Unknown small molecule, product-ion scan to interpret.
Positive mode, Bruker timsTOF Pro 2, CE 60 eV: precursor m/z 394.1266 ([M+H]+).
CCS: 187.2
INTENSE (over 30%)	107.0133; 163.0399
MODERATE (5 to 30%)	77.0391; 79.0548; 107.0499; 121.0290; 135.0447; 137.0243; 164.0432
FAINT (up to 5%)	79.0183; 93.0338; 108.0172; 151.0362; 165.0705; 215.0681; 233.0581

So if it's [M+H]+, the molecule itself is 394.1266 - 1.0073 = 393.1193 Da.
139 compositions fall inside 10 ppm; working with C20H18F3NO4 (+1.4 ppm; RDBE 11).
Assigned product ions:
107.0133 C6H3O2+, loss of C14H16F3NO2
79.0548 C6H7+, loss of C14H12F3NO4
77.0391 C6H5+, loss of C14H14F3NO4; phenyl
Candidate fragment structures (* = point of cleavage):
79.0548 *c1cccc(*)c1
77.0391 *c1cccc(*)c1
The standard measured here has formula C20H18F3NO4 and structure FC(F)(F)c1cccc(C2CN(C(=O)c3cccc4c3OCCO4)CCO2)c1.
Isomers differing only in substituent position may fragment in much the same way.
